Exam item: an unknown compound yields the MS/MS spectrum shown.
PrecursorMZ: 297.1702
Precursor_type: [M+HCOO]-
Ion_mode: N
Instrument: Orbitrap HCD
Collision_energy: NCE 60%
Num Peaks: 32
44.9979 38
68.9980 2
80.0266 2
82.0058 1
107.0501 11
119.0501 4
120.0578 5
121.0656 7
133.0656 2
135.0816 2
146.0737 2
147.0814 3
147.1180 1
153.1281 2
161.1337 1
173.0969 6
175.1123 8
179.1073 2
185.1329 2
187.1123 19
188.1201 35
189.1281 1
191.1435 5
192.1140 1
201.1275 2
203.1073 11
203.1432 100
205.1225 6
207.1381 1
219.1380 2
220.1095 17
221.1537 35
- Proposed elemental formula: C15H24O3
- Propose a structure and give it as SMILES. CC1=CC(=O)C2C(C)(C)CC(O)CC2(C)C1CO
- Library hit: 2alpha,11-dihydroxy-6-oxodrim-7-ene
